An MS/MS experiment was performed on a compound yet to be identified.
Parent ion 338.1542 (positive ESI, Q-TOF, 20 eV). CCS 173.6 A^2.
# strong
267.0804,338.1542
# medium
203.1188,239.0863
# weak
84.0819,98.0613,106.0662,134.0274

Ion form [M+H]+; neutral M computed as 338.1542 - 1.0073 = 337.1469.
Elemental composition C16H23N3O3S (+2.7 ppm, RDBE 7), picked from 47 formulas within 10 ppm.
Fragment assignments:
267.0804 C12H15N2O3S+, loss of pyrrolidine (C4H9N)
239.0863 C11H15N2O2S+, loss of C5H9NO
203.1188 C12H15N2O+, loss of C4H9NO2S
Annotated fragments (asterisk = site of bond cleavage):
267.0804 *S(=O)(=O)N(CC)C1CCN(c2ccccc2)C1=O
203.1188 *N(CC)C1CCN(c2ccccc2)C1=O
Formula C16H23N3O3S - structure CCN(C1CCN(c2ccccc2)C1=O)S(=O)(=O)N1CCCC1.
